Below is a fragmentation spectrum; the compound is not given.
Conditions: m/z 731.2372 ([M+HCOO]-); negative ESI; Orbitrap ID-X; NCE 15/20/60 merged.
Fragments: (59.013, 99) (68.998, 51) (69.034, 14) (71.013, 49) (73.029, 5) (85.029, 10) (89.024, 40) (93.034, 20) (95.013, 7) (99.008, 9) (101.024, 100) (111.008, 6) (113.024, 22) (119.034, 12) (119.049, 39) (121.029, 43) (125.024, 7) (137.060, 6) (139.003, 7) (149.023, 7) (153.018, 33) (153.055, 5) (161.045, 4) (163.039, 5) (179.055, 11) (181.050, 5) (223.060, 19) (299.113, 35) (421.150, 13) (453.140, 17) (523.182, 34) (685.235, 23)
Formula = C31H42O17
Name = Nuezhenide
Smiles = CC=C1C(OC2OC(CO)C(O)C(O)C2O)OC=C(C(=O)OC)C1CC(=O)OCC1OC(OCCc2ccc(O)cc2)C(O)C(O)C1O
Main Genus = Ligustrum
